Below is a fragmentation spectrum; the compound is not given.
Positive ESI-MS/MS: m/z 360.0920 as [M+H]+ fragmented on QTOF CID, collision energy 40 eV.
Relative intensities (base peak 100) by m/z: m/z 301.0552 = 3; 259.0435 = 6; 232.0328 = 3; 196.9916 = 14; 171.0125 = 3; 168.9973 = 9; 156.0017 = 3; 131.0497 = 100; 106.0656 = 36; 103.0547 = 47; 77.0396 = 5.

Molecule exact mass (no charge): 359.0837
Parent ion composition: C18H16ClFN3O2+
Annotate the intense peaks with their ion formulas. 301.0552 C16H11ClFN2O+, 196.9916 C8H3ClFN2O+, 168.9973 C7H3ClFN2+, 131.0497 C9H7O+, 106.0656 C7H8N+, 103.0547 C8H7+
Ion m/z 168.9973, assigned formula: C7H3ClFN2+
Identify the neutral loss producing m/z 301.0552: C2H5NO
What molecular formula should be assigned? C18H15ClFN3O2
Anyone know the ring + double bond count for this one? 12
Which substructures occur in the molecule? amide, benzene ring, aryl fluoride, aryl chloride
Any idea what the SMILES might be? CC(=O)NC(Cc1nc(-c2ccc(F)cc2Cl)no1)c1ccccc1
